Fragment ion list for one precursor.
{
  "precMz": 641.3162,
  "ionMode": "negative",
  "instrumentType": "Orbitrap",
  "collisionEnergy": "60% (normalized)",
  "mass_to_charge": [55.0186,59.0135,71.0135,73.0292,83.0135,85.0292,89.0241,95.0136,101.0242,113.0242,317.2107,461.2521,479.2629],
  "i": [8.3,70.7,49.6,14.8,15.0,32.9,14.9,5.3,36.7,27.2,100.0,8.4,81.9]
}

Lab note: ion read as [M-H]-, so M = 641.3162 + 1.0073 = 642.3235 Da.
292 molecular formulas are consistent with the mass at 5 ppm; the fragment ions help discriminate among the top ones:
C31H53F3O6S2 -0.1 ppm, 100%
C25H47FN6O12 -0.2 ppm, 100%
C29H50N6O6S2 +0.2 ppm, 100%
C29H42N10O7 -0.5 ppm, 100%
C32H50O13 -2.6 ppm, 100%
Candidate C32H50O13 preferred (-2.6 ppm, RDBE 8); candidates such as C29H42N10O7 achieve the same coverage only with more heteroatom kinds.
Reading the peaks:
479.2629 C26H39O8-, loss of an anhydrohexose (C6H10O5)
317.2107 C20H29O3-, loss of C12H20O10
113.0242 C5H5O3-, loss of C27H44O10; hexuronic-acid or hexose ring fragment
101.0242 C4H5O3-, loss of C28H44O10
89.0241 C3H5O3-, loss of C29H44O10
85.0292 C4H5O2-, loss of C28H44O11
83.0135 C4H3O2-, loss of C28H46O11
71.0135 C3H3O2-, loss of C29H46O11
59.0135 C2H3O2-, loss of C30H46O11; acetate or sugar cross-ring ion
Which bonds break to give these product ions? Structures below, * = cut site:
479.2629 *OC1C(OC23CCC4C(CCC5C(C)(C(=O)O)CCCC45C)(CC2=C)C3)OC(CO)C(O)C1O
317.2107 *OC12CCC3C(CCC4C(C)(C(=O)O)CCCC34C)(CC1=C)C2
85.0292 *CC(*)(C)C(=O)O
83.0135 *CC(*)(C)C(=O)O
Solution: Steviolbioside (C32H50O13), SMILES C=C1CC23CCC4C(C)(C(=O)O)CCCC4(C)C2CCC1(OC1OC(CO)C(O)C(O)C1OC1OC(CO)C(O)C(O)C1O)C3.
Biological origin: Stevia rebaudiana
